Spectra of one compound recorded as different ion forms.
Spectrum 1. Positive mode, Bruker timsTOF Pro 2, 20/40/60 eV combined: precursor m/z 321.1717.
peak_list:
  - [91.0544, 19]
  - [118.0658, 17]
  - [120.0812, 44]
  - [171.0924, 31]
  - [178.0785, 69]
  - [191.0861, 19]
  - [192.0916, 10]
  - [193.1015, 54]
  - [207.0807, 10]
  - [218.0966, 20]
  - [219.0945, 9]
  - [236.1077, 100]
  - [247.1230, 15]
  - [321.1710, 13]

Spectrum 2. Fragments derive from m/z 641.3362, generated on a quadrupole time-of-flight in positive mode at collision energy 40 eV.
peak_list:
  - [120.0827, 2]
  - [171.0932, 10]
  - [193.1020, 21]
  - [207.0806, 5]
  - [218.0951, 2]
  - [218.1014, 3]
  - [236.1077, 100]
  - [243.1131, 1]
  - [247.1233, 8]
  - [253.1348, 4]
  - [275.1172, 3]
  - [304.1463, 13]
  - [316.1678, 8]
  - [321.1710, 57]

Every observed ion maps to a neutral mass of 320.1644 from 321.1717 as [M+H]+; 320.1645 from 641.3362 as [2M+H]+.
Which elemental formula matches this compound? C19H20N4O. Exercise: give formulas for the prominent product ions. from the [M+H]+ precursor, 236.1077 C16H14NO+; 218.0966 C16H12N+; 120.0812 C8H10N+; 118.0658 C8H8N+; 91.0544 C7H7+. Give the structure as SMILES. NCc1cccc(CNC(=O)C(c2ccccc2)n2cccn2)c1.
